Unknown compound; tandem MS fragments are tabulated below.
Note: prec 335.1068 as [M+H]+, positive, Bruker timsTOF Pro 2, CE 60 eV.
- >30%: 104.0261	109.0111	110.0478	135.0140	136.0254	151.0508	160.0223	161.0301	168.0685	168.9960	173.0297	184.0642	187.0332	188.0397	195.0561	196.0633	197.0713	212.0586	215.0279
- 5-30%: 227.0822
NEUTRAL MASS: 334.0987
PRECURSOR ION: C16H19N2O4S+
FRAGMENTS: 215.0279 C11H7N2OS+; 212.0586 C12H8N2O2+; 197.0713 C12H9N2O+; 151.0508 C7H7N2O2+; 110.0478 C5H6N2O+
FORMULA: C16H18N2O4S
RDBE: 9
GROUPS: amide; methoxy; benzene ring; pyridine
SMILES: COc1ccc(NC(=O)c2ccccc2S(=O)(=O)C(C)C)cn1
